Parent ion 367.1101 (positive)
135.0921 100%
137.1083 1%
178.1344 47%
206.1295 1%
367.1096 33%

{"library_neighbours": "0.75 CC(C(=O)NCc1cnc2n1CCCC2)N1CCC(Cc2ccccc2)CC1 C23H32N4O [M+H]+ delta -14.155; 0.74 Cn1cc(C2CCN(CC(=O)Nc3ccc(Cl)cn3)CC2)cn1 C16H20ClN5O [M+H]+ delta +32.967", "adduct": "[M+H]+", "formula": "C17H20Cl2N4O", "fragments": "178.1344 C10H16N3+; 135.0921 C8H11N2+", "smiles": "c1(CN(C)CC(=O)Nc2c(Cl)cccc2Cl)cc2n(n1)CCCC2", "instrument": "Bruker timsTOF Pro 2", "collision_energy": "20 eV"}
